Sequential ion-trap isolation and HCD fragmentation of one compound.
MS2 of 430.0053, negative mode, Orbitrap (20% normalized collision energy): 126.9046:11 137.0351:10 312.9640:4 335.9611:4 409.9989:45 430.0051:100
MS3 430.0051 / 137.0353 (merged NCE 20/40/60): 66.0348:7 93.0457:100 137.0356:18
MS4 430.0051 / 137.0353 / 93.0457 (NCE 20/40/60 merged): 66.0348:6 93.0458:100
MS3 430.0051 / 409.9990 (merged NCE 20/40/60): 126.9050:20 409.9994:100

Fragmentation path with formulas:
C15H14FIN3O3-, minus FH gives C15H13IN3O3-
ADDUCT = [M-H]-
FORMULA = C15H15FIN3O3
SMILES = O=C(NCC(O)CO)c1ccncc1Nc1ccc(I)cc1F
NAME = Pimasertib
